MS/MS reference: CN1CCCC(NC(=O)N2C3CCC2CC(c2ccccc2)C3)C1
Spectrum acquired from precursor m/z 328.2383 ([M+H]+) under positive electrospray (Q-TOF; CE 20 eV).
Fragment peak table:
above 30% of base peak:
141.1030 [C7H13N2O+], 188.1441 [C13H18N+], 328.2393 [C20H30N3O+]
below 5%:
98.0974 [C6H12N+], 171.1178 [C13H15+]
